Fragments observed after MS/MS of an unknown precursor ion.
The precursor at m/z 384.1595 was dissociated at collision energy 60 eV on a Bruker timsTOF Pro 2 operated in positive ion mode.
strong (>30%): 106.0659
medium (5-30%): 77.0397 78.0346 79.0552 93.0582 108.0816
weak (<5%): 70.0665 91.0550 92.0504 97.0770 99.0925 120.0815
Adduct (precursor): [M+H]+. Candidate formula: C20H22ClN5O. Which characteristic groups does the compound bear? tertiary amine; benzene ring; pyridine; piperazine; aryl chloride. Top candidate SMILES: Cc1ncccc1CN1CCN(Cc2nc(-c3ccc(Cl)cc3)no2)CC1.
